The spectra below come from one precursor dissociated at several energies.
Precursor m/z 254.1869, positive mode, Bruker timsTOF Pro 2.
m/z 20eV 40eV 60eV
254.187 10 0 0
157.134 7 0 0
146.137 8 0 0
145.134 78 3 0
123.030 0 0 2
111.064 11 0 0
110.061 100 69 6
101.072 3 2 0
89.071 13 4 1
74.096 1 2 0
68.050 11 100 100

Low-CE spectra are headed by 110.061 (C6H8NO+); high-CE spectra are headed by 68.050 (C4H6N+).
{"adduct": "[M+H]+", "fragments": "145.134 C7H17N2O+; 110.061 C6H8NO+; 89.071 C3H9N2O+; 68.050 C4H6N+", "formula": "C13H23N3O2", "smiles": "Cc1noc(C)c1CN(C)CC(=O)NC(C)(C)C", "name": "N-tert-butyl-2-{[(3,5-dimethyl-1,2-oxazol-4-yl)methyl](methyl)amino}acetamide"}
